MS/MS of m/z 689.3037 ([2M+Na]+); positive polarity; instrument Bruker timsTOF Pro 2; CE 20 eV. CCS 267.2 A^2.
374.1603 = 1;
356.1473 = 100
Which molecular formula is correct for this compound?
C18H23NO5
Annotate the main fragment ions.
356.1473 C18H23NNaO5+
